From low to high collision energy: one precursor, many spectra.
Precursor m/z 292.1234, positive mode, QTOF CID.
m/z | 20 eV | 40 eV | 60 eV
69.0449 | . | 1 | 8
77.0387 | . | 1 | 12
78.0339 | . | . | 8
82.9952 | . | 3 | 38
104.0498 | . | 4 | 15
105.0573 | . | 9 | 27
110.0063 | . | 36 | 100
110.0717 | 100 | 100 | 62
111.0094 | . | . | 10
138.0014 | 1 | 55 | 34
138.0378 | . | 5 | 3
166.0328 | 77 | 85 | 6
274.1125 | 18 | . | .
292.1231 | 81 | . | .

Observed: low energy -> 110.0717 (C5H8N3+) base peak; high energy -> 110.0063 (C5H4NS+) base peak.
What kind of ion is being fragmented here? [M+H]+. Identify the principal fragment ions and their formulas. 274.1125 C13H16N5S+; 166.0328 C8H8NOS+; 138.0014 C6H4NOS+; 110.0717 C5H8N3+; 110.0063 C5H4NS+. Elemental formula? C13H17N5OS. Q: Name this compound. 6-(ethylsulfanyl)-N-[2-(4-methyl-4H-1,2,4-triazol-3-yl)ethyl]pyridine-3-carboxamide. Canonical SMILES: S(CC)c1ccc(C(=O)NCCc2nncn2C)cn1.
